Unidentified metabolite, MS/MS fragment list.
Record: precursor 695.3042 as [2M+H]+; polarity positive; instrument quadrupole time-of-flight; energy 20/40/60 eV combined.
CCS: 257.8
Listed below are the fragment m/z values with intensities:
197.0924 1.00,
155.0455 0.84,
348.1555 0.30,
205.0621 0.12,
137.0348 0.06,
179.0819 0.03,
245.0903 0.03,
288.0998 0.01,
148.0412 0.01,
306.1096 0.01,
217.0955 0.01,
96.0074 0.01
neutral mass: 347.1481
precursor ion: C34H43N6O10+
fragments: 348.1555 C17H22N3O5+; 205.0621 C10H9N2O3+; 197.0924 C9H13N2O3+; 155.0455 C6H7N2O3+; 137.0348 C6H5N2O2+
formula: C17H21N3O5
groups: ester, amide, urea, benzene ring
smiles: CC1=C(C(=O)OC(C)C)C(c2ccc(OCC(N)=O)cc2)NC(=O)N1
